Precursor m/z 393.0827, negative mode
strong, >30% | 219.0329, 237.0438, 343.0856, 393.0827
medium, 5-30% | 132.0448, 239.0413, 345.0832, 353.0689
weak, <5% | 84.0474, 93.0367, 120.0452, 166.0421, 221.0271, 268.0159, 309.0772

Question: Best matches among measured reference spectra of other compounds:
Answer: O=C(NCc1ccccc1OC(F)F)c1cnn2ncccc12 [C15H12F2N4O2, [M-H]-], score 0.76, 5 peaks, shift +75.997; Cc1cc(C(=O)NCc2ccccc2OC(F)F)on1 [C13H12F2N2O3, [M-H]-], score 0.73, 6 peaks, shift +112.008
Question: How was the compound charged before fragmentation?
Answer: [M-H]-
Question: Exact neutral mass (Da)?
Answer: 394.0896
Question: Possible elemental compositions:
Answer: C19H17ClF2N2O3 (+1.0 ppm), C24H20Cl2O (+2.2 ppm), C13H17F6N2O3P (+4.8 ppm); 197 CHNOPSFCl formulas within 10 ppm
Question: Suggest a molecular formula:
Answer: C19H17ClF2N2O3
Question: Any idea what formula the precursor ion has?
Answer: C19H16ClF2N2O3-
Question: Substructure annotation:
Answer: amide; lactam; benzene ring; aryl chloride
Question: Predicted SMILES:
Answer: O=C(NCc1ccccc1OC(F)F)c1ccc(Cl)cc1N1CCCC1=O
Question: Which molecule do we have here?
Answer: 4-chloro-N-{[2-(difluoromethoxy)phenyl]methyl}-2-(2-oxopyrrolidin-1-yl)benzamide
Question: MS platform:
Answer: Bruker timsTOF Pro 2
Question: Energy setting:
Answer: 20/40/60 eV combined
Question: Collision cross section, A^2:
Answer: 184.3
